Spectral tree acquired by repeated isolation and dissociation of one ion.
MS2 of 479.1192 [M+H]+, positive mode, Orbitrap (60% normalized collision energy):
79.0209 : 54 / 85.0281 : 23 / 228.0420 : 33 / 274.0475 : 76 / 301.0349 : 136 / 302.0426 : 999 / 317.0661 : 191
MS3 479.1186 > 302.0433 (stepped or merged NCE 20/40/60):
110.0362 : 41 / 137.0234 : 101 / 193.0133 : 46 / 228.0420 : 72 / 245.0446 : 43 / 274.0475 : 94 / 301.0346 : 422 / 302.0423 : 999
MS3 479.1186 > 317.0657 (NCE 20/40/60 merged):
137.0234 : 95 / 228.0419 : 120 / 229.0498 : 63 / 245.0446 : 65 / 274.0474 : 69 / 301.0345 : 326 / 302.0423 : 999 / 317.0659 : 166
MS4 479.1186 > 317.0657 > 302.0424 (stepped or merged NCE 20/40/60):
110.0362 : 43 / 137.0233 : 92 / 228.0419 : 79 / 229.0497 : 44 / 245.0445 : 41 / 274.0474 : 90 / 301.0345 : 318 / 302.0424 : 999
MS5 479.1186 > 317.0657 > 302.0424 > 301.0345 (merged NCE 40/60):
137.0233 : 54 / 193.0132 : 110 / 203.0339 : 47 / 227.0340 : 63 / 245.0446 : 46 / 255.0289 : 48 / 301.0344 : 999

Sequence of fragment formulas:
C22H23O12+ -(C7H13O5)-> C15H10O7+
C22H23O12+ -(C6H10O5)-> C16H13O7+ -(CH3)-> C15H10O7+ -(H)-> C15H9O7+
- Which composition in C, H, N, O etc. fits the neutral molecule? C22H22O12
- Annotated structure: COc1c(-c2ccc(O)c(OC3OC(CO)C(O)C(O)C3O)c2)oc2cc(O)cc(O)c2c1=O
